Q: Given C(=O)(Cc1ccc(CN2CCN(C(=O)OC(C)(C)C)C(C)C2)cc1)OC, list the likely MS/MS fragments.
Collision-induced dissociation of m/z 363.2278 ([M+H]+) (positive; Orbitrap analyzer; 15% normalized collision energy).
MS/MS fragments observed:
# strong (> 30 %)
263.1752 [C15H23N2O2+]	307.1654 [C16H23N2O4+]
# medium (5–30 %)
57.0697 [C4H9+]	163.0755 [C10H11O2+]	363.2279 [C20H31N2O4+]
